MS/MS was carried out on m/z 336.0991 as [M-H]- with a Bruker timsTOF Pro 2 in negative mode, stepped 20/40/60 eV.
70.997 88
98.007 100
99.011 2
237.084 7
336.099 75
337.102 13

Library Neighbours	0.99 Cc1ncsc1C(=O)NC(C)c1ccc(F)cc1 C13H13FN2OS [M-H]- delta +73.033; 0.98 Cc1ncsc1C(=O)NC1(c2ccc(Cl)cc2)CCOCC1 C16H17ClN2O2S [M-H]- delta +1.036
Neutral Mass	337.1060
Formula	C16H17F2N3OS
Fragments	237.084 C12H11F2N2O-, 98.007 C4H4NS-
Rdbe	9
Name	N-[2-(3,4-difluorophenyl)-1-methylpyrrolidin-3-yl]-4-methyl-1,3-thiazole-5-carboxamide
Smiles	Fc1ccc(C2C(NC(=O)c3scnc3C)CCN2C)cc1F
